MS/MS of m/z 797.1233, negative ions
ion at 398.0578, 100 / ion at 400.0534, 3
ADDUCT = [2M-H]-
FORMULA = C16H18ClN3O5S
INSTRUMENT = Bruker timsTOF Pro 2
COLLISION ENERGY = 20 eV
CCS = 261.0
